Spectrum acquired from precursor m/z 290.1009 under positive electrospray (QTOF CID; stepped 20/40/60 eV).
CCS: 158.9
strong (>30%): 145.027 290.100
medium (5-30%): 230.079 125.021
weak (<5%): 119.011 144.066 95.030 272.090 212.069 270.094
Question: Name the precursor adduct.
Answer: [M+H]+
Question: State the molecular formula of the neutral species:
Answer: C13H14F3NO3
Question: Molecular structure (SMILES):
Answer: COC(=O)C1CC(O)CN1Cc1cc(F)c(F)c(F)c1
